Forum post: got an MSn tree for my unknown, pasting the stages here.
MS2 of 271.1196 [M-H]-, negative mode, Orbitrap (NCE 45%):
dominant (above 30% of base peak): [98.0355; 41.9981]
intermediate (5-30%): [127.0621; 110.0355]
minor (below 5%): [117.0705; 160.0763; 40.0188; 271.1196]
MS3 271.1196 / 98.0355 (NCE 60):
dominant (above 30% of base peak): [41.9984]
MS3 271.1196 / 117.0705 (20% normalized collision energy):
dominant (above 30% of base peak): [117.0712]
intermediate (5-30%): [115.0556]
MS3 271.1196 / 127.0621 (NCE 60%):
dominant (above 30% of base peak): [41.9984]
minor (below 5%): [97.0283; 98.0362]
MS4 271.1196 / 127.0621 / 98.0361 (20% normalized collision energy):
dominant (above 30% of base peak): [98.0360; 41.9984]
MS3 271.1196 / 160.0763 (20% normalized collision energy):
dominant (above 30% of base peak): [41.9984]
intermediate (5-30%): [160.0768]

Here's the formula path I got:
C14H15N4O2-, minus C11H11NO gives C3H4N3O-
C14H15N4O2-, minus C5H6N4O2 gives C9H9-
C14H15N4O2-, minus C10H8O gives C4H7N4O-, minus CH3N gives C3H4N3O-
C14H15N4O2-, minus C4H5N3O gives C10H10NO-
Formula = C14H16N4O2
Smiles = O=C(NCCc1n[nH]c(=O)[nH]1)C1CC1c1ccccc1
